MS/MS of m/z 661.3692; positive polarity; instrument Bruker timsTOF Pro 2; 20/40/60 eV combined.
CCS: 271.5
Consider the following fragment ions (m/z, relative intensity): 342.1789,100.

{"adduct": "[2M+Na]+", "neutral_mass": "319.1896", "formula": "C17H25N3O3"}
